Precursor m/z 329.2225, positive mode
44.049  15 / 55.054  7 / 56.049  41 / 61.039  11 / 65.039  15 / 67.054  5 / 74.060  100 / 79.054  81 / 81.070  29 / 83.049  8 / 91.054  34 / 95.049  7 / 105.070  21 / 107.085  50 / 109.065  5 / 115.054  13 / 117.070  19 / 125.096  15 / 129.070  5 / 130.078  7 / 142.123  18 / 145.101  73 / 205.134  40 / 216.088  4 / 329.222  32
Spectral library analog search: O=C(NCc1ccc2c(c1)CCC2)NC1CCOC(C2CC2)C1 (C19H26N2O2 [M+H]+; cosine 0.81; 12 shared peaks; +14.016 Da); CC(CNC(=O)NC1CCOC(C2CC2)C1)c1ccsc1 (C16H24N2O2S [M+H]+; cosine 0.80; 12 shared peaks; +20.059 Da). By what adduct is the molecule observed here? [M+H]+. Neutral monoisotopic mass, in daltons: 328.2151. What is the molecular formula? C20H28N2O2. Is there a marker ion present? 91.054 = benzyl/tropylium. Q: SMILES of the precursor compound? CC1(C)CC(NC(=O)NC2CCOC(C3CC3)C2)c2ccccc21. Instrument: Orbitrap ID-X, MSn scans merged into one pseudo-MS2. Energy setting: merged NCE 20/30/40/60.
